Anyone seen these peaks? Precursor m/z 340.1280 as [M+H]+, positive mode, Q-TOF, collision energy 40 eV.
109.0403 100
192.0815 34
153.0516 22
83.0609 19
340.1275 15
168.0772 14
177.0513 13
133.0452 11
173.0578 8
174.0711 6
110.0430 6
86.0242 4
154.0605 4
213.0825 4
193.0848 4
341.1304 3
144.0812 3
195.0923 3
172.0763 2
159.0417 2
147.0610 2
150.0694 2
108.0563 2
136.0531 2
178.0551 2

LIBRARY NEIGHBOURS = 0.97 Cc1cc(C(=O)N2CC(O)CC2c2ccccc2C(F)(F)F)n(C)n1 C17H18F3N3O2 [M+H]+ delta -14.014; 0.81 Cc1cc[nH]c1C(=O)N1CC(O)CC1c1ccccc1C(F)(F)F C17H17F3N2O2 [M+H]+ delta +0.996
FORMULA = C16H16F3N3O2
GROUPS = amide, alcohol, benzene ring, pyrrolidine, pyrazole, trifluoromethyl
SMILES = N1(C(=O)c2ccnn2C)CC(O)CC1c1ccccc1C(F)(F)F
